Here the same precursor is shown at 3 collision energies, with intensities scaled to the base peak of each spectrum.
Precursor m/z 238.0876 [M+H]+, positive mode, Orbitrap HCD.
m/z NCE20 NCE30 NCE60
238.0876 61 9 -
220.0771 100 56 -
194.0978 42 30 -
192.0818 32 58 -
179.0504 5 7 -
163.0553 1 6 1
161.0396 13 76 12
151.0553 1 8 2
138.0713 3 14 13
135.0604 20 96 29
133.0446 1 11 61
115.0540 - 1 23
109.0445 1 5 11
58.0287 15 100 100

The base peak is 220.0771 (C12H11FNO2+) when the collision energy is low and 58.0287 (C2H4NO+) when it is high.
Question: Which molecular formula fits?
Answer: C12H12FNO3
Question: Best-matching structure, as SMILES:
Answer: CN1C(=O)CC(C(=O)O)C1c1ccc(F)cc1
